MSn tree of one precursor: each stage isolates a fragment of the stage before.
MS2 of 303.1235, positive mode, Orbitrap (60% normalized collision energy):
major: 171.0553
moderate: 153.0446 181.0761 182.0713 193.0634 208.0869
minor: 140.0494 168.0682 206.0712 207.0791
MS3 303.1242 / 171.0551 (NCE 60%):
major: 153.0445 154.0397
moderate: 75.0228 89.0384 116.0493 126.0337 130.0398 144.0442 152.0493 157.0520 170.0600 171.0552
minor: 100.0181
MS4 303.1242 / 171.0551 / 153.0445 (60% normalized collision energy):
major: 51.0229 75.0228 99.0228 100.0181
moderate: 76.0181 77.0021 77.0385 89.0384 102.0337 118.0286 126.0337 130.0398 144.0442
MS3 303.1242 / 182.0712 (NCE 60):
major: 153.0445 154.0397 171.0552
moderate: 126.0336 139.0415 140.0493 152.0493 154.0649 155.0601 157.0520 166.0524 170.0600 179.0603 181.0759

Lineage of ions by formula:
C18H15N4O+, minus C7H7NO gives C11H8N3+
In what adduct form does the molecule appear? [M+H]+. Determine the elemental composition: C18H14N4O. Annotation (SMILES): C(#N)c1cc(N2CC(Oc3ccncc3)C2)nc2ccccc12.
